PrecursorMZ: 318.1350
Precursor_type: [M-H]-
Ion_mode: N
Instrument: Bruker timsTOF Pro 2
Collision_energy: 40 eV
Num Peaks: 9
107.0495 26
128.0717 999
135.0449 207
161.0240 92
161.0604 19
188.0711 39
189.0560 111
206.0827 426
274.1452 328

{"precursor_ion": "C17H20NO5-", "neutral_losses": "CO2 (carbon dioxide) to 274.1452", "formula": "C17H21NO5", "smiles": "C(Cc1ccc2c(c1)OCCO2)C(=O)N1CCCC(C(=O)O)C1"}
